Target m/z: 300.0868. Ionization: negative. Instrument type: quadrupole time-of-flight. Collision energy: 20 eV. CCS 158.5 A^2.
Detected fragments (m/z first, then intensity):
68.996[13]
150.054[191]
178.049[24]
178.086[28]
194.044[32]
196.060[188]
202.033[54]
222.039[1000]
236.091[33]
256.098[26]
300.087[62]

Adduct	[M-H]-
Neutral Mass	301.0937
Precursor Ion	C11H14F4NO4-
Fragments	222.039 C8H7F3NO3-, 196.060 C7H9F3NO2-, 150.054 C6H7F3N-
Formula	C11H15F4NO4
Rdbe	3
Groups	carboxylic acid; carbamate; piperidine; trifluoromethyl
Smiles	C(F)CCOC(=O)N1CCC(C(F)(F)F)CC1C(=O)O
